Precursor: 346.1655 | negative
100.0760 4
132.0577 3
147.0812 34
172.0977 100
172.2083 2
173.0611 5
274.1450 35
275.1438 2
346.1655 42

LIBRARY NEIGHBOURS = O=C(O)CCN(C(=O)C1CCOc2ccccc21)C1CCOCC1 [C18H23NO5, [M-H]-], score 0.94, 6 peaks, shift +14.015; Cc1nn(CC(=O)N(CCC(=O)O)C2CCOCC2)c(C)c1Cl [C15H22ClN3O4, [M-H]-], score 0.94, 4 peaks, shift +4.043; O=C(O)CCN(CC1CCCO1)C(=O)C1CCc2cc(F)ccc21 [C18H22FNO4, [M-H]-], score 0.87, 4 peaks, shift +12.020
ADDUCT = [M-H]-
CANDIDATE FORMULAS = C17H27F2NO2S (-0.8 ppm), C19H25NO5 (-1.4 ppm), C9H27Cl2N9O (+3.5 ppm), C20H23F2NO2 (+8.9 ppm); 39 CHNOPSFCl formulas within 10 ppm
FORMULA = C19H25NO5
FRAGMENTS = 274.1450 C16H20NO3-; 173.0611 C11H9O2-; 172.0977 C8H14NO3-; 147.0812 C10H11O-; 100.0760 C5H10NO-
RDBE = 8
NAME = 3-[2-(3,4-dihydro-2H-1-benzopyran-4-yl)-N-(oxan-4-yl)acetamido]propanoic acid
SMILES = O=C(O)CCN(C(=O)CC1CCOc2ccccc21)C1CCOCC1
INSTRUMENT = Bruker timsTOF Pro 2
COLLISION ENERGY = 20/40/60 eV combined
CCS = 196.8
